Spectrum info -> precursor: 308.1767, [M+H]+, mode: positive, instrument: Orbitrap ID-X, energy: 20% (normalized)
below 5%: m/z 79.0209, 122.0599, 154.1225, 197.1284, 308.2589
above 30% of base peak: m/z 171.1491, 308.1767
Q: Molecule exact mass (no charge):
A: 307.1696
Q: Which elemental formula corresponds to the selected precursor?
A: C16H23FN3O2+
Q: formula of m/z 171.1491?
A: C9H19N2O+
Q: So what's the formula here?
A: C16H22FN3O2
Q: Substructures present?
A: tertiary amine; urea; benzene ring; pyrrolidine; aryl fluoride
Q: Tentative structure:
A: O=C(Nc1ccccc1F)NC1CCN(C2CCOCC2)C1
